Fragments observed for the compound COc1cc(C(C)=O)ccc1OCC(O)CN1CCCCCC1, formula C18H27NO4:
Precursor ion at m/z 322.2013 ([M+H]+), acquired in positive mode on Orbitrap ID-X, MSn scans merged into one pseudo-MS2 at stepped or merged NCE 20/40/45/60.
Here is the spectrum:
+++ (30-100%): 112.1119; 322.2012 | ++ (5-30%): 44.0495; 55.0542; 58.0650; 98.0962; 138.1276; 156.1382 | + (0-5%): 42.0338; 83.0854; 84.0806; 110.0962; 124.1119; 140.1431; 304.1910
